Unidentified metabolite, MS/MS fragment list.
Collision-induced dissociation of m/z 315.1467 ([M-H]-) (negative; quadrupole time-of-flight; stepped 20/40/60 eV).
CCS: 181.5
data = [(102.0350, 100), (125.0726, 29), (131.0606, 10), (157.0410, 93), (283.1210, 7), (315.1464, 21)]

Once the [M-H]- adduct is accounted for, M = 315.1467 + 1.0073 = 316.1540 Da.
Filtering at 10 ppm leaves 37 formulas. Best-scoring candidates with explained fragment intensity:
C9H20N10OS -0.8 ppm, 57%
C16H20N4O3 +1.4 ppm, 96%
C12H16N10O +9.9 ppm, 93%
Second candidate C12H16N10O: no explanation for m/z 283.1210. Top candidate C16H20N4O3: C15H15N4O2-.
C16H20N4O3 is favoured by the fragmentation data (+1.4 ppm; RDBE 9).
So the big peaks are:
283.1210 C15H15N4O2-, loss of methanol (CH4O)
157.0410 C9H5N2O-, loss of C7H14N2O2
131.0606 C8H7N2-, loss of C8H12N2O3
125.0726 C6H9N2O-, loss of C10H10N2O2
102.0350 C7H4N-, loss of C9H15N3O3
Putative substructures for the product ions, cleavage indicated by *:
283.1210 *C(=O)N1CCCC(NC(=O)NCc2ccc(C#N)cc2)C1
157.0410 *C(=O)NCc1ccc(C#N)cc1
131.0606 *NCc1ccc(C#N)cc1
102.0350 *c1ccc(C#N)cc1
In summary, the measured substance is COC(=O)N1CCCC(NC(=O)NCc2ccc(C#N)cc2)C1, of composition C16H20N4O3.
